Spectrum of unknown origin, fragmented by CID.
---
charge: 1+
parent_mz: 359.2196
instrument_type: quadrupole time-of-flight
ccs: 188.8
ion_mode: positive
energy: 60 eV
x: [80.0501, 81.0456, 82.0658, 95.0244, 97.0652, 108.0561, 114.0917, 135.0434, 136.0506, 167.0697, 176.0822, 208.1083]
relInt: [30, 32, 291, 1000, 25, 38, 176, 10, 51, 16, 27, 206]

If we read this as [M+H]+, the neutral should be 359.2196 - 1.0073 = 358.2123 Da.
41 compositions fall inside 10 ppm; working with C18H26N6O2 (+1.7 ppm; RDBE 9).
Annotated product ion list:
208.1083 C10H14N3O2+, loss of C8H13N3
136.0506 C6H6N3O+, loss of C12H21N3O
114.0917 C6H12NO+, loss of C12H15N5O
95.0244 C4H3N2O+, loss of C14H24N4O
82.0658 C5H8N+, loss of C13H19N5O2
Confirmed: COC1CC(Cn2ccc(N)n2)N(C(=O)c2ccnn2C2CCCC2)C1 (C18H26N6O2).
